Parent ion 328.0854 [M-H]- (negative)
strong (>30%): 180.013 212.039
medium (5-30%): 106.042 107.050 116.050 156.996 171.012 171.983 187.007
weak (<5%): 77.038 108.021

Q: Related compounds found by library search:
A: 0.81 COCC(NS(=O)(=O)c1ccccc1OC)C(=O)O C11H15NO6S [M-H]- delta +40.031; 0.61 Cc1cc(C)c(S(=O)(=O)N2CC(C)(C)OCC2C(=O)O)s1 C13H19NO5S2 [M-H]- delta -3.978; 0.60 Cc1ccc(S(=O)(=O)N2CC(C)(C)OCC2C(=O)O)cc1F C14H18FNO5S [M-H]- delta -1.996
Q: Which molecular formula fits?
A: C14H19NO6S
Q: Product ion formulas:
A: 212.039 C9H10NO3S-, 187.007 C7H7O4S-, 180.013 C8H6NO2S-
Q: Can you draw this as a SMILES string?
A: COc1ccccc1S(=O)(=O)N1CC(C)(C)OCC1C(=O)O
Q: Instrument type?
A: Bruker timsTOF Pro 2
Q: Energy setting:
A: 40 eV
Q: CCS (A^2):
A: 180.1
